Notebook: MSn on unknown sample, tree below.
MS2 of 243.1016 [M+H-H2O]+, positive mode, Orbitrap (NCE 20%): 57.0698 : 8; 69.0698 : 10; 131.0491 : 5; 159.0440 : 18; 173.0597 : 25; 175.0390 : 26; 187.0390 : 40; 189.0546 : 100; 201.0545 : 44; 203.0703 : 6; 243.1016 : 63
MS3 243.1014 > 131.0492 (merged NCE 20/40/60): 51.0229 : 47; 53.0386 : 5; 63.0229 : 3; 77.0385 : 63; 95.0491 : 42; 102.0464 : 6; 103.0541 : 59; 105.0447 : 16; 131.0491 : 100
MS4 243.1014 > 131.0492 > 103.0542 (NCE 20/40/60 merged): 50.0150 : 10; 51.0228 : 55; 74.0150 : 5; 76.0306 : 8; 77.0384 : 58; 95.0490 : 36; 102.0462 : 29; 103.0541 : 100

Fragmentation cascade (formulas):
C15H15O3+ -(C6H8O2)-> C9H7O+ -(CO)-> C8H7+
MolecularFormula:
C15H16O4
To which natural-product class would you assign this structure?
Shikimates and Phenylpropanoids > Coumarins
Elucidated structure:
COc1ccc2ccc(=O)oc2c1CC=C(C)CO
Assigned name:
Micromarin F
